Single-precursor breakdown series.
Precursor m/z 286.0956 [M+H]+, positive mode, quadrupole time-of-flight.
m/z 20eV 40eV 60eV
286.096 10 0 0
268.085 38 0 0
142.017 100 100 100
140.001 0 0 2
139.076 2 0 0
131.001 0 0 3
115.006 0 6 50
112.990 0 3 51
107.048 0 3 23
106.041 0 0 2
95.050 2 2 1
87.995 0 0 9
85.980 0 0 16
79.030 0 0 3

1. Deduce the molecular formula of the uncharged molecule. C12H16ClN3O3
2. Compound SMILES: C1COCCC1C(CNc1ncc(Cl)cn1)C(=O)O
